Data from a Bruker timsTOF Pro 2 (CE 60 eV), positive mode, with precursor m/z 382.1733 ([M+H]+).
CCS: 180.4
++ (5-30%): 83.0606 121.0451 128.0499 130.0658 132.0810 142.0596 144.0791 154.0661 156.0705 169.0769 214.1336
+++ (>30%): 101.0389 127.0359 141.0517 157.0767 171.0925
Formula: C22H21F2N3O
Fragments: 214.1336 C13H16N3+, 142.0596 C8H8F2+, 141.0517 C8H7F2+, 128.0499 C9H6N+, 127.0359 C7H5F2+, 121.0451 C8H6F+, 101.0389 C8H5+, 83.0606 C4H7N2+
Smiles: O=C(CCc1cccc(F)c1F)N1CCN(c2cncc3ccccc23)CC1
Name: 3-(2,3-difluorophenyl)-1-[4-(isoquinolin-4-yl)piperazin-1-yl]propan-1-one
